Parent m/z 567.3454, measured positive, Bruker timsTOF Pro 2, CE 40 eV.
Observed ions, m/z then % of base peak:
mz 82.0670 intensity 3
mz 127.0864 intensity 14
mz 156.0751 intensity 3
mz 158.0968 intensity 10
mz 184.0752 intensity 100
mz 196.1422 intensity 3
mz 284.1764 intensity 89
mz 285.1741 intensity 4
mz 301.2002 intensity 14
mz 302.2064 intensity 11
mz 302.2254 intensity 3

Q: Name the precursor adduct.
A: [2M+H]+
Q: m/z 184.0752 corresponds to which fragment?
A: C12H10NO+
Q: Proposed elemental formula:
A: C17H21N3O
Q: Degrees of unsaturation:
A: 9
Q: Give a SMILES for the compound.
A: n1(C)c(C(=O)N2CCC(CN)C2)ccc1-c1ccccc1
